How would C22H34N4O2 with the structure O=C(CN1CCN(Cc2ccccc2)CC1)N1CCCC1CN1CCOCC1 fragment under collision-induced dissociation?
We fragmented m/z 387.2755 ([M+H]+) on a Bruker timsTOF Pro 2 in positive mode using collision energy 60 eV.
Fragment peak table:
70.0654; 12.2 / 84.0809; 5.2 / 91.0549; 100.0 / 97.0775; 4.4 / 98.0845; 10.7 / 100.0764; 4.2 / 105.0712; 6.5 / 117.0708; 4.0 / 132.0812; 2.9 / 146.0979; 16.0 / 189.1392; 19.3 / 211.1449; 12.2
